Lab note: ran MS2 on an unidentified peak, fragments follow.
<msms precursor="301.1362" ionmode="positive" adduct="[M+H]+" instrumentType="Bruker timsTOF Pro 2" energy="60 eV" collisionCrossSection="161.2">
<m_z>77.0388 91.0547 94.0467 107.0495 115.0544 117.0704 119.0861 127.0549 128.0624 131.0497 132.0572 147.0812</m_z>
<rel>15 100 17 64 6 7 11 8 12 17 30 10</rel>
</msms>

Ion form [M+H]+; neutral M computed as 301.1362 - 1.0073 = 300.1289.
A 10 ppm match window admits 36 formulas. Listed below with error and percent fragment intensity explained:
C14H18F2N2O3 +1.2 ppm, 100%
C17H20N2OS -2.4 ppm, 100%
C14H21FN2O2S -6.2 ppm, 100%
C12H15F3N6 -7.0 ppm, 97%
C15H25O2PS -7.9 ppm, 97%
The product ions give C14H18F2N2O3 and C17H20N2OS the same support; formula: C14H18F2N2O3 (+1.2 ppm, RDBE 6).
Fragments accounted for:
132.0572 C9H8O+, loss of C5H11F2N2O2
128.0624 C10H8+, loss of C4H11F2N2O3
117.0704 C9H9+, loss of C5H10F2N2O3
115.0544 C9H7+, loss of C5H12F2N2O3
107.0495 C7H7O+, loss of C7H12F2N2O2
94.0467 C3H6F2N+, loss of C11H13NO3
91.0547 C7H7+, loss of C7H12F2N2O3; benzyl/tropylium
77.0388 C6H5+, loss of C8H14F2N2O3; phenyl
Structure: O=C(NCC1CCOc2ccccc21)NCC(F)(F)CO (C14H18F2N2O3).
